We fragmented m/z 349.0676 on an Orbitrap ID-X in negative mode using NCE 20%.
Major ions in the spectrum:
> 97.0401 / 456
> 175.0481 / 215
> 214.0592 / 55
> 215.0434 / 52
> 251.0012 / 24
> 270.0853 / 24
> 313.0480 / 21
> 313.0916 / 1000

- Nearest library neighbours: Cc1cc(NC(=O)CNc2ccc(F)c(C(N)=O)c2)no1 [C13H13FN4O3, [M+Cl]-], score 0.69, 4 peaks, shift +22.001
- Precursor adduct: [M+Cl]-
- Anyone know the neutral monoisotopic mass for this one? 314.0991
- What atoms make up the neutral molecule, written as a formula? C13H13F3N4O2
- Interpreted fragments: 313.0916 C13H12F3N4O2-, 215.0434 C9H6F3N2O-, 214.0592 C9H7F3N3-, 175.0481 C7H6F3N2-, 97.0401 C4H5N2O-
- What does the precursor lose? ClH (hydrogen chloride) to 313.0916
- Which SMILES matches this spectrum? Cc1cc(NC(=O)Cn2nc(C(F)(F)F)cc2C2CC2)no1
